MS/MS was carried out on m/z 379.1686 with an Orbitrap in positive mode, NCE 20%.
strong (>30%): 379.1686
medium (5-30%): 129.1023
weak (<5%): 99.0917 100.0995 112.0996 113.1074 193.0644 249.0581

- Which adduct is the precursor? [M+H]+
- What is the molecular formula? C19H26N2O4S
- Elucidated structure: CCCOc1ccc2cc(S(=O)(=O)N3CCN(CCO)CC3)ccc2c1
